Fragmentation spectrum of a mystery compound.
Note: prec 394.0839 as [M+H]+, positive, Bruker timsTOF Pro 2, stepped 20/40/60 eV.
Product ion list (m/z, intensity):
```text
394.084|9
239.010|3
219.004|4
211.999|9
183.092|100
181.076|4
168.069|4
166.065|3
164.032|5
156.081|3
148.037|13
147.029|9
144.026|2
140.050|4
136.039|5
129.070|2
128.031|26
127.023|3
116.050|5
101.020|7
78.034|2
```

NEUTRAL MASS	393.0759
PRECURSOR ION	C18H15F3N3O2S+
FORMULA	C18H14F3N3O2S
SMILES	N#Cc1ccc(C2=CCN(S(=O)(=O)c3cccnc3C(F)(F)F)CC2)cc1
